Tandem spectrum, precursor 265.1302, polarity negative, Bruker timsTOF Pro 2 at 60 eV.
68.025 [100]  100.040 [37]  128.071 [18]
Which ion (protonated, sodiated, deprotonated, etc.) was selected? [M-H]-
Computed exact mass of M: 266.1379
Molecular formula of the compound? C12H18N4O3
Which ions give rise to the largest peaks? 128.071 C6H10NO2-; 100.040 C4H6NO2-; 68.025 C2H2N3-
What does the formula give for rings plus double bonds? 6
What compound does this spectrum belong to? 2-[N-cyclobutyl-4-(1H-1,2,4-triazol-1-yl)butanamido]acetic acid
Can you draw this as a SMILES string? O=C(O)CN(C(=O)CCCn1cncn1)C1CCC1
